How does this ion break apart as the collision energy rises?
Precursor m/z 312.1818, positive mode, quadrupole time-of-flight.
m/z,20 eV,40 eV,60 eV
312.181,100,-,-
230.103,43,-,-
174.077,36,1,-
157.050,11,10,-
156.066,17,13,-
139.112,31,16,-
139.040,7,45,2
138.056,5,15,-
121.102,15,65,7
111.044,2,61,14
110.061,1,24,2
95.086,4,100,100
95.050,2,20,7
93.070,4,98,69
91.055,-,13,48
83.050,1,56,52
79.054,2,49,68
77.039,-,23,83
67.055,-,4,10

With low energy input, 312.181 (C16H26NO5+) is the prominent product ion; with high energy input, 95.086 (C7H11+) is.
{"adduct": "[M+H]+", "fragments": "230.103 C10H16NO5+, 174.077 C7H12NO4+, 157.050 C7H9O4+, 156.066 C7H10NO3+, 139.112 C9H15O+, 139.040 C7H7O3+, 138.056 C7H8NO2+, 121.102 C9H13+", "formula": "C16H25NO5", "smiles": "O=C(NC1CCOC2(CCCC2)C1)C1=CC(O)C(O)C(O)C1"}
